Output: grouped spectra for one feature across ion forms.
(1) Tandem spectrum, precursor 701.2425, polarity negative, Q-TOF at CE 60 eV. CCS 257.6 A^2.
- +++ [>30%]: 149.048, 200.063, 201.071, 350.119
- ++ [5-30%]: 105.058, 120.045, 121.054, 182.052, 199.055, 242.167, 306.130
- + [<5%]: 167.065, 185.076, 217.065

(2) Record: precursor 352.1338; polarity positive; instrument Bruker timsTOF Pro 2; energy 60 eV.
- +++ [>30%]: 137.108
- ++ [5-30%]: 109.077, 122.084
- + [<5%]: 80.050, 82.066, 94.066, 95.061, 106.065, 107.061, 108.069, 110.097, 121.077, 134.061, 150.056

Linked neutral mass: 351.1249 from 701.2425 as [2M-H]-, 351.1265 from 352.1338 as [M+H]+
formula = C16H21N3O4S
fragments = from the [2M-H]- precursor, 201.071 C8H13N2O2S-, 199.055 C8H11N2O2S-, 185.076 C8H13N2OS-, 120.045 C7H6NO-, 105.058 C7H7N-
smiles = CCc1nn(C)c(CC)c1S(=O)(=O)N(C)c1ccc(C(=O)O)cc1
